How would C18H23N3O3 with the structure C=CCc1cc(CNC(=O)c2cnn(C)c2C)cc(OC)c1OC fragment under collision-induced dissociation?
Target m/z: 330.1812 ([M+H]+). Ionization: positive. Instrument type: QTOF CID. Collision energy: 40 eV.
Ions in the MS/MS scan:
191.1073 100
123.0555 37
159.0811 33
161.0603 17
144.0575 11
161.0959 9
129.0701 9
147.0804 9
133.0649 8
145.0648 8
175.0757 7
91.0542 7
115.0548 6
116.0622 6
